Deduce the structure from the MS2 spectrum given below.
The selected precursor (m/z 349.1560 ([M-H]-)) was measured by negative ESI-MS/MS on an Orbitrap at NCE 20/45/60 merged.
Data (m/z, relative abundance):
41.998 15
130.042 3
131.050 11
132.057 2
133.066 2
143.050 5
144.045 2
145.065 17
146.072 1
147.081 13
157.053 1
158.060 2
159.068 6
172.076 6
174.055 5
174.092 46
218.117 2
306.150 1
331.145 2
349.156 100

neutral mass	350.1630
fragments	174.092 C11H12NO-; 145.065 C10H9O-; 41.998 CNO-
formula	C21H22N2O3
groups	amide; phenol; benzene ring
smiles	C1CC12CN(C(=O)CCc1ccccc1C(N)=O)Cc1ccc(O)cc12
